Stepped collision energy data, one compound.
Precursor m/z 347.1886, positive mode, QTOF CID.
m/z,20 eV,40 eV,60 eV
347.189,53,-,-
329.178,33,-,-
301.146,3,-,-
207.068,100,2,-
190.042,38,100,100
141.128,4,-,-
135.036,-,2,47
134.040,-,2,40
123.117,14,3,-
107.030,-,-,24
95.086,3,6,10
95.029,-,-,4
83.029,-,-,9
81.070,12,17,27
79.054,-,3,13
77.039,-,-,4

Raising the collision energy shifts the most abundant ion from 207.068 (C9H8FN4O+) to 190.042 (C9H5FN3O+).
1. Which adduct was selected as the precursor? [M+H]+
2. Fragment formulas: 329.178 C18H22FN4O+; 207.068 C9H8FN4O+; 190.042 C9H5FN3O+; 123.117 C9H15+; 81.070 C6H9+; 79.054 C6H7+
3. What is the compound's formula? C18H23FN4O2
4. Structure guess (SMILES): c1cc(F)ccc1-n1ncc(C(=O)NC(CCO)C2CCCCC2)n1
5. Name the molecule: N-(1-cyclohexyl-3-hydroxypropyl)-2-(4-fluorophenyl)-2H-1,2,3-triazole-4-carboxamide
